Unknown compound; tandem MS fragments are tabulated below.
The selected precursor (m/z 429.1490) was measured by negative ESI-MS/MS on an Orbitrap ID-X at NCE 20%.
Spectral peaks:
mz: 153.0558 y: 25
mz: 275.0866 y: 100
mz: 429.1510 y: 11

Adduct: [M-H]-
Formula: C22H26N2O5S
Smiles: CN(Cc1ccccc1)S(=O)(=O)c1ccc(NC(=O)C2CCCCC2C(=O)O)cc1
